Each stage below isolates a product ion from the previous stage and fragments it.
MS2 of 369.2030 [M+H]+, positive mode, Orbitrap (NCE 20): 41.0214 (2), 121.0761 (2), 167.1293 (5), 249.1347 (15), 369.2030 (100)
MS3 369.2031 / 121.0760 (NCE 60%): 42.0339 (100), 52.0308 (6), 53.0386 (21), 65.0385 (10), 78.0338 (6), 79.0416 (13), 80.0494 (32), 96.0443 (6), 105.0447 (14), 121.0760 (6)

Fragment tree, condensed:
C19H25N6O2+, minus C12H16N4O2 gives C7H9N2+
1. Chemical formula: C19H24N6O2
2. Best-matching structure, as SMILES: CN1C(=O)CC(C(=O)N2CCN(c3nccn3C)CC2)C1c1cccnc1
